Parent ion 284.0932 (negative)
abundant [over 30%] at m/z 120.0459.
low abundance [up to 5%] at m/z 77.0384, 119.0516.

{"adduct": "[M-H]-", "neutral_mass": "285.1001", "candidate_formulas": "C16H15NO4 (+1.3 ppm), C11H24ClNOS2 (+5.9 ppm), C14H12FN5O (-7.4 ppm), C11H21F2NOS2 (-9.8 ppm), C14H14F3NO2 (+9.9 ppm); 33 CHNOPSFCl formulas within 10 ppm", "formula": "C16H15NO4", "fragments": "120.0459 C7H6NO-; 119.0516 C8H7O-", "smiles": "c1cccc(C(=O)NCc2ccc(OC)c(C(=O)O)c2)c1", "name": "2-methoxy-5-[(phenylformamido)methyl]benzoic acid", "instrument": "Bruker timsTOF Pro 2", "collision_energy": "40 eV", "ccs": "176.6"}
